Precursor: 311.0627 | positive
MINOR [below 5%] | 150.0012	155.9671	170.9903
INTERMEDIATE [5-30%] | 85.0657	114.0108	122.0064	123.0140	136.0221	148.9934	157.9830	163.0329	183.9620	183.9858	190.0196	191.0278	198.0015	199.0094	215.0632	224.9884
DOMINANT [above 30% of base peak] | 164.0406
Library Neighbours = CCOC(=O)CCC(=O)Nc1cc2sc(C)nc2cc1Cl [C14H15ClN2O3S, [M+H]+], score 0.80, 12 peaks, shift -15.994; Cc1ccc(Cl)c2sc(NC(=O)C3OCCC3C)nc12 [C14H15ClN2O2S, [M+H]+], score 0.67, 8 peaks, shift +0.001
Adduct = [M+H]+
Neutral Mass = 310.0543
Candidate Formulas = C12H11F5N2S (-2.9 ppm), C14H15ClN2O2S (+3.7 ppm), C13H17Cl2FO3 (+5.0 ppm), C16H13ClF2O2 (-5.8 ppm), C8H15F4N2O2PS (+8.5 ppm); 83 CHNOPSFCl formulas within 10 ppm
Formula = C14H15ClN2O2S
Fragments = 224.9884 C9H6ClN2OS+; 215.0632 C12H11N2S+; 199.0094 C8H8ClN2S+; 198.0015 C11H4NOS+; 190.0196 C9H6N2OS+; 164.0406 C8H8N2S+; 163.0329 C8H7N2S+; 85.0657 C5H9O+
Smiles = Cc1nc2cc(Cl)c(NC(=O)C3(C)CCCO3)cc2s1
Instrument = Bruker timsTOF Pro 2
Collision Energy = 60 eV
Ccs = 239.7
